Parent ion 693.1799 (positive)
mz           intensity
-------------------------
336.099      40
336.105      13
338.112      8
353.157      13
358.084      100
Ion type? [2M+Na]+. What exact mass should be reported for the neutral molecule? 335.0940. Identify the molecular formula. C15H17N3O4S. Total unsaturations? 9. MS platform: Bruker timsTOF Pro 2. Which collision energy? 40 eV. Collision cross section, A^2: 240.9.
